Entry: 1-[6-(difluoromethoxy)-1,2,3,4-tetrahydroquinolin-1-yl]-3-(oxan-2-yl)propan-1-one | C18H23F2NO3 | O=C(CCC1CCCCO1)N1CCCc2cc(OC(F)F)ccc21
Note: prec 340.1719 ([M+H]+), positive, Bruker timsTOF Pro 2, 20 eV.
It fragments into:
[141.0918(1000) <C8H13O2+>; 340.1719(909) <C18H24F2NO3+>; 123.0813(151); 200.0889(62) <C10H12F2NO+>; 97.0656(60) <C6H9O+>; 95.0864(41) <C7H11+>; 81.0705(26) <C6H9+>]
Collision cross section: 181.6
